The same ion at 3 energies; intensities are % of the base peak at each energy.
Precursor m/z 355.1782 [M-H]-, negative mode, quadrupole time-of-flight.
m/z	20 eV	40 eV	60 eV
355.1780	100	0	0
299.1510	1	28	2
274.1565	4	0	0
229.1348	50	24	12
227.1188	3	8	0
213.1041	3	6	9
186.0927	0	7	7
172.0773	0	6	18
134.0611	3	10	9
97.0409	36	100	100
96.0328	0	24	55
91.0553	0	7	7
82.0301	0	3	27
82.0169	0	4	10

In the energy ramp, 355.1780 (C19H23N4O3-) starts as the base peak and 97.0409 (C4H5N2O-) ends as it.
Q: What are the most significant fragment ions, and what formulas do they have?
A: 299.1510 C16H19N4O2-, 229.1348 C14H17N2O-, 172.0773 C11H10NO-, 97.0409 C4H5N2O-, 96.0328 C4H4N2O-, 82.0301 C4H4NO-
Q: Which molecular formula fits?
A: C19H24N4O3
Q: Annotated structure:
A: Cc1cc(NC(=O)CN2CCC(NC(=O)c3ccccc3C)CC2)no1
